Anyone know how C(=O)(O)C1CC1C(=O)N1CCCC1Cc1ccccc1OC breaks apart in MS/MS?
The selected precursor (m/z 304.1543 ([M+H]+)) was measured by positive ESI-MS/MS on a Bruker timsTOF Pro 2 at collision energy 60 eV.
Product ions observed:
65.0389;5  77.0388;5
91.0546;100  93.0703;4
103.0546;2  105.0705;2
113.0234;3  115.0546;5
117.0703;3  121.0650;11
124.0399;3  128.0625;2
129.0703;2  131.0500;3
145.0651;3  146.0721;2
147.0808;3
Ion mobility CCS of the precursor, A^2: 165.6
